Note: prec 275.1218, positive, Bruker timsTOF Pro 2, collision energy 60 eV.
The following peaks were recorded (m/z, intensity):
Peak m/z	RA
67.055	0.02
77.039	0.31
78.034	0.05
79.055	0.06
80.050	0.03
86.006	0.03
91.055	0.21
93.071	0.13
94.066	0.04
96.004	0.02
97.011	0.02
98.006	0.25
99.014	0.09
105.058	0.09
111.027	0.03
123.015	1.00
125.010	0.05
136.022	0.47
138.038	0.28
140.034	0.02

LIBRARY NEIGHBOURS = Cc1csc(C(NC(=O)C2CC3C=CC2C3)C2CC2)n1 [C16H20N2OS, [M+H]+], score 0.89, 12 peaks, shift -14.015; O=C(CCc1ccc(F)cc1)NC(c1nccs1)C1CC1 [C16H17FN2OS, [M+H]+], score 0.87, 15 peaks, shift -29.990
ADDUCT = [M+H]+
FORMULA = C15H18N2OS
GROUPS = amide; thiazole
SMILES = O=C(NC(c1nccs1)C1CC1)C1CC2C=CC1C2
